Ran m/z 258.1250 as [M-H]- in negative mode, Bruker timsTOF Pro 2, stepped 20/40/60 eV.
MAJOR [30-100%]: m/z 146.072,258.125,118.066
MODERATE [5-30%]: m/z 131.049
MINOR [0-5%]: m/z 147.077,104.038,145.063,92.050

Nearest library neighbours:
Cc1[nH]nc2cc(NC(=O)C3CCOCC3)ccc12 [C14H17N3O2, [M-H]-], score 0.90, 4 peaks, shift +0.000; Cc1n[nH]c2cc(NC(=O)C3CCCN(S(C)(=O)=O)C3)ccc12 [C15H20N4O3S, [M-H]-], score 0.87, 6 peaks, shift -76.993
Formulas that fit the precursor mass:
C14H17N3O2 (+0.8 ppm), C11H21ClF3N (+3.1 ppm), C11H18FN3O3 (-3.6 ppm), C13H22ClNO2 (-6.3 ppm); 12 CHNOPSFCl formulas within 10 ppm
Which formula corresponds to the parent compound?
C14H17N3O2
Annotated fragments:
146.072 C8H8N3-
Molecular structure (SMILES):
Cc1n[nH]c2cc(NC(=O)C3(O)CCCC3)ccc12
